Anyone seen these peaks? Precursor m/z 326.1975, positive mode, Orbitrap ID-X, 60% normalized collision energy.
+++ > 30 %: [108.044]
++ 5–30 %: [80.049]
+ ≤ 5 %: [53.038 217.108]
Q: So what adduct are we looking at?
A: [M+H]+
Q: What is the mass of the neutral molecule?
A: 325.1903
Q: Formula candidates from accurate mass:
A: C18H23N5O (-0.1 ppm), C14H28FNO6 (+0.5 ppm), C10H25ClFN9 (-1.0 ppm), C15H24FN5O2 (-3.6 ppm); 10 CHNOPSFCl formulas within 5 ppm
Q: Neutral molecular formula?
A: C18H23N5O
Q: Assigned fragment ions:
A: 108.044 C6H6NO+; 80.049 C5H6N+; 53.038 C4H5+
Q: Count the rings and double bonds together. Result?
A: 10
Q: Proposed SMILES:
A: Cn1cccc1C(=O)N1CCN(c2cc3c(nn2)CCCC3)CC1
